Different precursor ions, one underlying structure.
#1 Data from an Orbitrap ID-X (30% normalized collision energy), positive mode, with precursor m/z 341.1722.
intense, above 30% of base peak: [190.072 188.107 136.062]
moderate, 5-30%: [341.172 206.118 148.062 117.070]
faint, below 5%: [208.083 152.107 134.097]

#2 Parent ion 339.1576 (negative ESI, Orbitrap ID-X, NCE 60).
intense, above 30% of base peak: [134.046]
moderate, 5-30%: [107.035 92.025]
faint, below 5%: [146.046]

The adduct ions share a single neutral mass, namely 340.1649 from 341.1722 as [M+H]+; 340.1649 from 339.1576 as [M-H]-.
formula: C17H20N6O2
smiles: O=C(CCNc1ncnc2nc[nH]c12)NC(CO)Cc1ccccc1
name: N-(1-hydroxy-3-phenylpropan-2-yl)-3-(9H-purin-6-ylamino)propanamide
